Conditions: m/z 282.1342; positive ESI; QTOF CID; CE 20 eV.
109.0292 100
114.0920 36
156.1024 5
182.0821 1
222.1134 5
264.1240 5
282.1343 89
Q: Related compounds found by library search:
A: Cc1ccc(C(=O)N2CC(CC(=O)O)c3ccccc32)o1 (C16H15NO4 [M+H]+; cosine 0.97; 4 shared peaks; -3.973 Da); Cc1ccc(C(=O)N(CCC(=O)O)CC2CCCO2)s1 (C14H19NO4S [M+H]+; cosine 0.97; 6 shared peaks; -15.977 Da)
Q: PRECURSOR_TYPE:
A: [M+H]+
Q: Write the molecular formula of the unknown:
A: C14H19NO5
Q: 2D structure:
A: Cc1occc1C(=O)N(CCC(=O)O)CC1CCCO1
